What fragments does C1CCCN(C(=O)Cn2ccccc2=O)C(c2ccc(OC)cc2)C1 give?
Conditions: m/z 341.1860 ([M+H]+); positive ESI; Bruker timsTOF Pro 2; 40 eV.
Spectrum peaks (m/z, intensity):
<peaks>
136.0400;999 [C7H6NO2+]
121.0657;48 [C8H9O+]
108.0451;803 [C6H6NO+]
80.0507;257 [C5H6N+]
78.0350;31 [C5H4N+]
</peaks>
CCS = 177.0
